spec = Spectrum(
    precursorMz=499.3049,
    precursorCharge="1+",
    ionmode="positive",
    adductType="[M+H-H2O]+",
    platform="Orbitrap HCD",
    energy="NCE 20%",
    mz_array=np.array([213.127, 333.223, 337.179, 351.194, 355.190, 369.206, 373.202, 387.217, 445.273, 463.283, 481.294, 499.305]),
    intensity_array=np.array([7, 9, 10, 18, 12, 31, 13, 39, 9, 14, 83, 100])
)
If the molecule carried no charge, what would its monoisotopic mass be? 516.3087. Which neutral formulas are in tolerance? C30H44O7 (-1.0 ppm), C21H46F2N6O2S2 (-1.9 ppm), C23H49O10P (+3.6 ppm); 78 CHNOPSFCl formulas within 5 ppm. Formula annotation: C30H44O7. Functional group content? carboxylic acid; ketone; alcohol; steroid-type tetracycle. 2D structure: CC(CC(=O)CC(C)C1CC(=O)C2(C)C3=C(C(=O)CC12C)C1(C)CCC(O)C(C)(C)C1CC3O)C(=O)O. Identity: Ganoderic acid B.
